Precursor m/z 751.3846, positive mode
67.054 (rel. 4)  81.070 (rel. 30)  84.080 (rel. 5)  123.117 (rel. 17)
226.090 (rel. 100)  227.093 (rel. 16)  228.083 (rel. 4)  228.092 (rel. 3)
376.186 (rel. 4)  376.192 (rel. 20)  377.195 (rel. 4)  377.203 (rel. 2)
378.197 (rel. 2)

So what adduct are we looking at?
[2M+H]+
Q: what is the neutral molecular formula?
C21H29NO3S
Are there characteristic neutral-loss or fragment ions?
84.080 = tetrahydropyridinium (piperidine type)
Functional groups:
amide, sulfone, benzene ring, piperidine
Annotation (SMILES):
O=C(C1CCC2(CCC2)CC1)N1CCC(S(=O)(=O)c2ccccc2)CC1
Instrument:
Bruker timsTOF Pro 2
CE:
60 eV
